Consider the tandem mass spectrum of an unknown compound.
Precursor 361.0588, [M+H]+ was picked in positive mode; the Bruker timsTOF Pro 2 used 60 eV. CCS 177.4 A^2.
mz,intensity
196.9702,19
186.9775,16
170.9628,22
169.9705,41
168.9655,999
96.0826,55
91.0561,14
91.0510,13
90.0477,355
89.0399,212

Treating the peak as [M+H]+ leaves a neutral of 361.0588 - 1.0073 = 360.0515 Da.
Elemental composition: C14H21BrN2O2S, +2.3 ppm, RDBE 5.
So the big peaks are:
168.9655 C7H6Br+, loss of C7H16N2O2S
96.0826 C6H10N+, loss of C8H12BrNO2S
90.0477 C7H6+, loss of C7H16BrN2O2S
89.0399 C7H5+, loss of C7H17BrN2O2S
Bond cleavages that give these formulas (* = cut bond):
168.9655 *c1ccc(Br)c(C)c1
90.0477 *c1ccc(*)c(C)c1
89.0399 *c1ccc(*)c(C)c1
Candidate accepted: c1cc(Br)c(C)cc1S(=O)(=O)N1CCCC(C(C)N)C1, C14H21BrN2O2S.
Isomers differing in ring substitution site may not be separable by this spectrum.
